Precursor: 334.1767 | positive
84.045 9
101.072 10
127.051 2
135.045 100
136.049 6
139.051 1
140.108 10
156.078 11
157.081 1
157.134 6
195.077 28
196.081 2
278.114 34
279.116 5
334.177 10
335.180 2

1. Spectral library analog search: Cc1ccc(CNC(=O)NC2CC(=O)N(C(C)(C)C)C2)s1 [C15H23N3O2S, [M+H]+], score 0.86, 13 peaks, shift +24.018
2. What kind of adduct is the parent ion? [M+H]+
3. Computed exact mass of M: 333.1689
4. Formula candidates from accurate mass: C17H23N3O4 (+1.7 ppm), C15H25F2N3OS (+2.4 ppm), C12H24ClN7O2 (+4.3 ppm), C18H24FN3S (+5.8 ppm), C10H20FN9O3 (+6.3 ppm); 32 CHNOPSFCl formulas within 10 ppm
5. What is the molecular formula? C17H23N3O4
6. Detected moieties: lactam; urea; benzene ring
7. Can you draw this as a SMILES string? CC(C)(C)N1CC(NC(=O)NCc2ccc3c(c2)OCO3)CC1=O
8. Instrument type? Bruker timsTOF Pro 2
9. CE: 20 eV
10. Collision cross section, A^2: 180.8
